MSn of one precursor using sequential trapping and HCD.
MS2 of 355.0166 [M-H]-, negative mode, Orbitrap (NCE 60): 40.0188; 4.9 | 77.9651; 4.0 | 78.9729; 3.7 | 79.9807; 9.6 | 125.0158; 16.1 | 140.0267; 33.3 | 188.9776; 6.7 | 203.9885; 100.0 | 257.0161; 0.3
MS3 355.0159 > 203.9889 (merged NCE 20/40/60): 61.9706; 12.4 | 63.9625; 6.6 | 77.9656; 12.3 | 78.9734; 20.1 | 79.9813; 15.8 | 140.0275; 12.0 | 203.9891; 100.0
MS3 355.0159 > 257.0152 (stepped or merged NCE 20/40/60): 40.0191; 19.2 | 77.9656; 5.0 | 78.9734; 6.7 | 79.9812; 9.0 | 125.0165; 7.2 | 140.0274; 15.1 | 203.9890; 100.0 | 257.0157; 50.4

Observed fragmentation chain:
C14H12ClN2O5S- -(C7H5NO3)-> C7H7ClNO2S-
C14H12ClN2O5S- -(C4H2O3)-> C10H10ClN2O2S-
Identify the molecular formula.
C14H13ClN2O5S
Structural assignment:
o1nc(C(=O)O)c2c1CCN(S(=O)(=O)c1ccc(Cl)cc1C)C2
